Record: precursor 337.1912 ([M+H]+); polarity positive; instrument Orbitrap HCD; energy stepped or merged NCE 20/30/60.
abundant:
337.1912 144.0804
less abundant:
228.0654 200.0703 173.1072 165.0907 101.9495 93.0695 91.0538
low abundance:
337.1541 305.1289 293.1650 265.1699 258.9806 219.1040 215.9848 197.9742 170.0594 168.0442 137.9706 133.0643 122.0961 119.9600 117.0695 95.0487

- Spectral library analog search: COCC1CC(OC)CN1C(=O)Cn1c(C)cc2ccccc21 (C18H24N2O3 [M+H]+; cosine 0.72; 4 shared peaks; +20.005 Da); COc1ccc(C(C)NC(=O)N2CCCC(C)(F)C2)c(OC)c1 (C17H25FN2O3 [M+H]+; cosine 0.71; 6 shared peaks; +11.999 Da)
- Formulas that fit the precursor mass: C21H24N2O2 (+0.4 ppm), C8H23F3N8O3 (-1.8 ppm), C18H28ClF3 (+2.3 ppm), C13H28N4O4S (+2.4 ppm), C16H24F4N2O (+4.3 ppm); 15 CHNOPSFCl formulas within 5 ppm
- Identify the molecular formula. C21H24N2O2
- Write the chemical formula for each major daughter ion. 165.0907 C10H13O2+, 144.0804 C10H10N+, 93.0695 C7H9+
- Structure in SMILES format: CCC1=CC2CN3CCc4c([nH]c5ccccc45)C(C(=O)OC)(C2)C13
- Compound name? Catharanthine
- Occurrence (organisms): Catharanthus roseus, Tabernaemontana divaricata, Tabernaemontana catharinensis, among others
